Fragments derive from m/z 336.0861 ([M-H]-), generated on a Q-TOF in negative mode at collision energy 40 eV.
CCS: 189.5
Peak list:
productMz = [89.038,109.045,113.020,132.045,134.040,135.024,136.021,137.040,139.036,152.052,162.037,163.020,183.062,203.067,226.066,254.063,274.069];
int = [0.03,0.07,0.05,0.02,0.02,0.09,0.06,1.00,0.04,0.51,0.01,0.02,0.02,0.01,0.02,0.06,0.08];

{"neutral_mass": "337.0926", "formula": "C17H14F3NO3", "fragments": "274.069 C15H10F2NO2-; 152.052 C8H7FNO-; 139.036 C8H5F2-; 137.040 C8H6FO-; 113.020 C6H3F2-; 109.045 C7H6F-", "smiles": "Cc1cc(F)cc(C(=O)NC(CC(=O)O)c2ccc(F)cc2F)c1"}
